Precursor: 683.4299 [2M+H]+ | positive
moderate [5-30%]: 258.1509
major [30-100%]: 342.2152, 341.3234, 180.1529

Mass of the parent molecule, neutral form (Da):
341.2103
What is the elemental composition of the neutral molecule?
C20H27N3O2
Ion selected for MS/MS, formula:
C40H55N6O4+
Annotated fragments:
258.1509 C16H20NO2+
Compound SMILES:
COc1cc(CC(=O)N2CC(c3cnn(C)c3)C(C)(C)C2)ccc1C
MS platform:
Bruker timsTOF Pro 2
Which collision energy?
20/40/60 eV combined
Collision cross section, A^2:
261.7
